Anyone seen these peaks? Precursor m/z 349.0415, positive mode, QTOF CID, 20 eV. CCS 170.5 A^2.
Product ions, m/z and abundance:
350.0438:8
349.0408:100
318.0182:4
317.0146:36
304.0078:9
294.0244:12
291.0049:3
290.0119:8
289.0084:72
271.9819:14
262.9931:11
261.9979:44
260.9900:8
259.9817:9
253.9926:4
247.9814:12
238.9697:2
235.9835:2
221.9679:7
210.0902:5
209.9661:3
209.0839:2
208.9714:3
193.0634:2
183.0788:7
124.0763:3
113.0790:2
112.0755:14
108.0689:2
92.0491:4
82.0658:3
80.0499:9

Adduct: [M+H]+
Precursor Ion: C13H14BrN6O+
Fragments: 317.0146 C12H10BrN6+, 262.9931 C10H8BrN4+, 261.9979 C11H9BrN3+, 259.9817 C11H7BrN3+, 253.9926 C9H9BrN3O+, 247.9814 C10H7BrN3+, 221.9679 C8H5BrN3+, 80.0499 C5H6N+
Formula: C13H13BrN6O
Smiles: c1(N2CC(OC)C(c3c[nH]nn3)C2)ncc(Br)cc1C#N
